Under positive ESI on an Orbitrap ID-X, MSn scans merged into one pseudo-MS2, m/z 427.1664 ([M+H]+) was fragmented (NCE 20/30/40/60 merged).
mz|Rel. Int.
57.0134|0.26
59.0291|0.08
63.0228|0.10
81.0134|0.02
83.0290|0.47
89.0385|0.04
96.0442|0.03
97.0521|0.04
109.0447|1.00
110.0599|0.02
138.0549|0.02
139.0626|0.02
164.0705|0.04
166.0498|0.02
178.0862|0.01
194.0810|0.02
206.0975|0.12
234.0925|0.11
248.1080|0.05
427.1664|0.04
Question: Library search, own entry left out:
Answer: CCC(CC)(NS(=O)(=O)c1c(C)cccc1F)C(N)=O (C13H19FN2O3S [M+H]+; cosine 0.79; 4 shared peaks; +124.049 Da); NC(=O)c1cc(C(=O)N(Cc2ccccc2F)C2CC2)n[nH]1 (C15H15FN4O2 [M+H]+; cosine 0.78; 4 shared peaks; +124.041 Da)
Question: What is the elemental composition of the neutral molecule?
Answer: C23H23FN2O5
Question: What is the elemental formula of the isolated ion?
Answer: C23H24FN2O5+
Question: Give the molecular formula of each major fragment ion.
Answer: 248.1080 C14H15FNO2+; 234.0925 C13H13FNO2+; 206.0975 C12H13FNO+; 164.0705 C9H10NO2+; 109.0447 C7H6F+
Question: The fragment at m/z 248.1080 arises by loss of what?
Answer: C9H9NO3
Question: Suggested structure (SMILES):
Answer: COc1ccc(NC(=O)Cn2cc(OCc3ccccc3F)c(=O)cc2C)c(OC)c1
